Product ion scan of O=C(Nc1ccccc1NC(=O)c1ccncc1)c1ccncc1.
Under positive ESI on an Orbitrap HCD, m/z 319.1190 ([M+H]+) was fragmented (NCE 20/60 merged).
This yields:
319.1187 = 100
79.0414 = 41
106.0286 = 17
78.0336 = 14
96.0442 = 9
80.0493 = 8
107.0602 = 7
111.0313 = 6
109.0520 = 3
240.0768 = 3
